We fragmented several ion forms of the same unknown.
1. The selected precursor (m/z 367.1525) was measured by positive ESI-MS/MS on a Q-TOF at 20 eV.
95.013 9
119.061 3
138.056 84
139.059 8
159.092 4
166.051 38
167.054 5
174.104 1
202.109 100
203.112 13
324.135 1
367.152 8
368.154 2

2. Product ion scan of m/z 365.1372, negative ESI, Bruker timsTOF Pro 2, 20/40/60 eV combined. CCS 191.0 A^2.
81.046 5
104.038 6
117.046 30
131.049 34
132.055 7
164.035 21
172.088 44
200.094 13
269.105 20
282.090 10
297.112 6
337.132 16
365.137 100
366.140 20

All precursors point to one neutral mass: 366.1452 from 367.1525 as [M+H]+, 366.1445 from 365.1372 as [M-H]-.
Question: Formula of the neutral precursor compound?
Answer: C18H18N6O3
Question: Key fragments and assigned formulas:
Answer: from the [M-H]- precursor, 297.112 C14H13N6O2-; 200.094 C10H10N5-; 164.035 C8H6NO3-; 131.049 C9H7O-
Question: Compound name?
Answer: N-[3-(1-cyclopropyl-1H-1,2,3,4-tetrazol-5-yl)phenyl]-2-[(furan-2-yl)formamido]propanamide
Question: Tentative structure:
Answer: CC(NC(=O)c1ccco1)C(=O)Nc1cccc(-c2nnnn2C2CC2)c1
